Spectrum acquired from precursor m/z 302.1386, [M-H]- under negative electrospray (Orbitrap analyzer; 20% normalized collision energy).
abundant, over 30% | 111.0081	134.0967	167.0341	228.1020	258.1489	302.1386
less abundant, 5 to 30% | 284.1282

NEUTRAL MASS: 303.1471
CANDIDATE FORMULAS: C15H23F2NOS (-3.2 ppm), C17H21NO4 (-3.9 ppm), C15H20F3NO2 (+4.2 ppm), C9H23ClFN5O3 (-4.8 ppm); 13 CHNOPSFCl formulas within 5 ppm
FORMULA: C17H21NO4
GROUPS: carboxylic acid, amide, benzene ring
SMILES: c1(C)cccc(CC)c1NC(=O)C1C2CCC(O2)C1C(=O)O
